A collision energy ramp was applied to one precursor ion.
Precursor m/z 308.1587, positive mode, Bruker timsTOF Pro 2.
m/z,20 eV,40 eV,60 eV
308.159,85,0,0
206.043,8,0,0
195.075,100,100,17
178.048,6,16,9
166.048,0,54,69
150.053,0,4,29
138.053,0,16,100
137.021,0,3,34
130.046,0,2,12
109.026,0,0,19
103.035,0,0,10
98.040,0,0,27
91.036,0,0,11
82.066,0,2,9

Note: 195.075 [C7H10F3N2O+] is the top peak at low CE, replaced by 138.053 [C5H7F3N+] once the energy is high.
ADDUCT: [M+H]+
FRAGMENTS: 195.075 C7H10F3N2O+, 178.048 C7H7F3NO+, 166.048 C6H7F3NO+, 150.053 C6H7F3N+, 138.053 C5H7F3N+, 137.021 C5H4F3O+, 130.046 C6H6F2N+, 109.026 C4H4F3+
FORMULA: C13H20F3N3O2
SMILES: NC(=O)C1CN(CC(=O)NCC2CCC2)CC1C(F)(F)F
